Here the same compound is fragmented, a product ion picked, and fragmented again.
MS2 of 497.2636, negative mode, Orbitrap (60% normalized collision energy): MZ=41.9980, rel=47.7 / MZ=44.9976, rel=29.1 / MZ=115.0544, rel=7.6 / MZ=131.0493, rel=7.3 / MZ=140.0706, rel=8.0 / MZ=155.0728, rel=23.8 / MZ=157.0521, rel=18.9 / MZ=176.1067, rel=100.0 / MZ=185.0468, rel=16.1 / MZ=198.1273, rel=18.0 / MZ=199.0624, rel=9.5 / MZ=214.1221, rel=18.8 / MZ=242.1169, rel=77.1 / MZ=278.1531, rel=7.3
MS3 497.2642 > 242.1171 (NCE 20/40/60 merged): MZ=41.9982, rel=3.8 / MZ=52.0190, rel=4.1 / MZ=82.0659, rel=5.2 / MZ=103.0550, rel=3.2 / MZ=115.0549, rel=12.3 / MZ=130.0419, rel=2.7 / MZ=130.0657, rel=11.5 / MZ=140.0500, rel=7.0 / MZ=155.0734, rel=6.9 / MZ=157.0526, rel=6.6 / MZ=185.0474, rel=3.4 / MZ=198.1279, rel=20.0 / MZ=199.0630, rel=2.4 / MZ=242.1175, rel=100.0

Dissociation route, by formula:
C28H37N2O6- -(C13H21NO4)-> C15H16NO2-
ADDUCT	[M+HCOO]-
FORMULA	C27H36N2O4
SMILES	COC(=O)C(CC(C)C)NC(=O)C(Cc1ccccc1)NC(=O)c1ccc(C(C)(C)C)cc1
